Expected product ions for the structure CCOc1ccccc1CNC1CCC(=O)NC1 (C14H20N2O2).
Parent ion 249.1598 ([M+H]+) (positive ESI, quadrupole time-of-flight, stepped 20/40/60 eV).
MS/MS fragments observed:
strong (>30%): 91.0545 135.0808
medium (5-30%): 65.0391 77.0389 79.0546 107.0496 107.0858 127.0869
weak (<5%): 98.0602 110.0609 115.0548 117.0700 249.1609
CCS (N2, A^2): 153.0
